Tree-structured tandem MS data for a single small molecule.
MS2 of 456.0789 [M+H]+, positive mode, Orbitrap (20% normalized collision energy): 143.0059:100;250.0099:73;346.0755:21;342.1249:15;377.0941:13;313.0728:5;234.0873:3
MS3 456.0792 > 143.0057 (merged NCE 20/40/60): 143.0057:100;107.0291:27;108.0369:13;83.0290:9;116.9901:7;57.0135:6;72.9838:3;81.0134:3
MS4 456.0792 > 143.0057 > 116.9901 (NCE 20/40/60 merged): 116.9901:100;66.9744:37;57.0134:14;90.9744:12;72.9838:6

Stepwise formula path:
C19H20ClFN3O5S+ -(C12H15N3O5S)-> C7H5ClF+ -(C2H2)-> C5H3ClF+
Formula: C19H19ClFN3O5S
Smiles: COc1ccc(OC)c(-c2noc(CN(Cc3c(F)cccc3Cl)S(C)(=O)=O)n2)c1
